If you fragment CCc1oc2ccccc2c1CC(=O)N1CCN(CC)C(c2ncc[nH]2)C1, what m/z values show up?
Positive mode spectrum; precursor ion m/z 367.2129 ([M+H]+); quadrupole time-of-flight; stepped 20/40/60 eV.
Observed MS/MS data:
112.1002 <0.12> <C6H12N2+>; 113.1079 <0.17> <C6H13N2+>; 131.0498 <0.04> <C9H7O+>; 131.0864 <0.04> <C10H11+>; 159.0812 <0.30> <C11H11O+>; 187.0762 <0.11> <C12H11O2+>; 299.1769 <1.00> <C18H23N2O2+>; 367.2133 <0.30> <C21H27N4O2+>
